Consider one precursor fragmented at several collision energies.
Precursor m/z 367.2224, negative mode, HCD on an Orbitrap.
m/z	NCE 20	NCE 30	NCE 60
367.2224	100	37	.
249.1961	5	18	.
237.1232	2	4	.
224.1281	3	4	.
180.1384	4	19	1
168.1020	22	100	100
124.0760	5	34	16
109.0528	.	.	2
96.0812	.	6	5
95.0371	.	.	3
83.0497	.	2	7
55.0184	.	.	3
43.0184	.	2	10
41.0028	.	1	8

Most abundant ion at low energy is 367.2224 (C19H31N2O5-); at high energy it is 168.1020 (C9H14NO2-).
ADDUCT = [M-H]-
FORMULA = C19H32N2O5
SMILES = O=C(O)C1CC2CCCCC2N1C(=O)C(C)NC(CCC)C(=O)OCC
NAME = Perindopril
